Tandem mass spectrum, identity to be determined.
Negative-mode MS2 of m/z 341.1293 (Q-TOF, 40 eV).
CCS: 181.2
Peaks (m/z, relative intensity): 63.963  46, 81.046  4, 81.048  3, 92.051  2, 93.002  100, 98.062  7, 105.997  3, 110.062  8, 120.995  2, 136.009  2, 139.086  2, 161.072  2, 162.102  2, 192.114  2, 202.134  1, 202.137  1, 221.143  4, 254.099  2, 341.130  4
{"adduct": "[M-H]-", "formula": "C14H22N4O4S", "smiles": "C1OCC1S(=O)(=O)NCC1CCC(=O)N(C)C1c1cnn(C)c1"}
